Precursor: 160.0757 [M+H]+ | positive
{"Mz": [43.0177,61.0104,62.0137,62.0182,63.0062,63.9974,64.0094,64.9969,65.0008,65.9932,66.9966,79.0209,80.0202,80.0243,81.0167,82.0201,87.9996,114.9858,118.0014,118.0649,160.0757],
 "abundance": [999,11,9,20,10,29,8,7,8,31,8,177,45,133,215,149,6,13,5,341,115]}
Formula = C10H9NO
Fragments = 118.0649 C8H8N+; 43.0177 C2H3O+
Np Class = Alkaloids / Tryptophan alkaloids / Simple indole alkaloids
Smiles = CC(=O)c1c[nH]c2ccccc12
Name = 3-Acetylindole
Reported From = Strychnos cathayensis
Instrument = Orbitrap ID-X
Collision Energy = NCE 30%
